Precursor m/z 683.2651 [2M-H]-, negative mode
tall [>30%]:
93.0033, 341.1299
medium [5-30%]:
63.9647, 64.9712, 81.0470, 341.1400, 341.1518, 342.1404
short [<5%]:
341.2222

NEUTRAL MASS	342.1362
FORMULA	C14H22N4O4S
RDBE	6
SMILES	CN1C(=O)CCC(CNS(=O)(=O)C2COC2)C1c1cnn(C)c1
INSTRUMENT	Bruker timsTOF Pro 2
COLLISION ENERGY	60 eV
CCS	245.7
